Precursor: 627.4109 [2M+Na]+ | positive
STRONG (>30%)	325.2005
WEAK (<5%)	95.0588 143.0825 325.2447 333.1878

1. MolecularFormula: C17H26N4O
2. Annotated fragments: 325.2005 C17H26N4NaO+
3. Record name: N-(1-cyclopentyl-5-methyl-1H-pyrazol-4-yl)-hexahydro-1H-pyrrolizine-7a-carboxamide
4. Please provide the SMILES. Cc1c(NC(=O)C23CCCN2CCC3)cnn1C1CCCC1
5. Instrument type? Bruker timsTOF Pro 2
6. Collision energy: 40 eV
7. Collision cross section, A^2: 255.5
